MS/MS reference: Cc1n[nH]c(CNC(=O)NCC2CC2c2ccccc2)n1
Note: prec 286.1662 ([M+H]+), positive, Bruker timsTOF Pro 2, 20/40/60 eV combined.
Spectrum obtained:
139.062 223
131.086 230
129.071 26
116.063 56
115.055 34
114.067 20
113.083 999
96.057 813
91.055 244
84.057 92
Collision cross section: 167.6
